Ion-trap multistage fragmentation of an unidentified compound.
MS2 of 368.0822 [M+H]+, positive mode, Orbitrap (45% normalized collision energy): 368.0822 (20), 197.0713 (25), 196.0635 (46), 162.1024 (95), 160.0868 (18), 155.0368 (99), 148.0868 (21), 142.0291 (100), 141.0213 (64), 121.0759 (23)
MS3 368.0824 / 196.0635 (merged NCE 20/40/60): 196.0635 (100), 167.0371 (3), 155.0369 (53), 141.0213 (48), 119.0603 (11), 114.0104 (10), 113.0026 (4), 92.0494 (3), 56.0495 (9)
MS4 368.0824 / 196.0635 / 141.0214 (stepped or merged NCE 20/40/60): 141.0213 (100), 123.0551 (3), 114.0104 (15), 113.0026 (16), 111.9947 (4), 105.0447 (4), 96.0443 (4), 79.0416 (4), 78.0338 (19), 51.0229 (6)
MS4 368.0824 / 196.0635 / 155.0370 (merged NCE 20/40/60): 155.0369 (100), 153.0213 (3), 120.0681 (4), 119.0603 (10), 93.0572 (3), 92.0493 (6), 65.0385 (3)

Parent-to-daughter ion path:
C16H19ClN3O3S+, minus C7H8O3S gives C9H11ClN3+, minus C3H5N gives C6H6ClN2+
C16H19ClN3O3S+, minus C7H8O3S gives C9H11ClN3+, minus C2H3N gives C7H8ClN2+
Formula: C16H18ClN3O3S
Smiles: COc1ccc(S(=O)(=O)N2CCN(c3ccncc3Cl)CC2)cc1
Name: 1-(3-chloropyridin-4-yl)-4-(4-methoxybenzenesulfonyl)piperazine
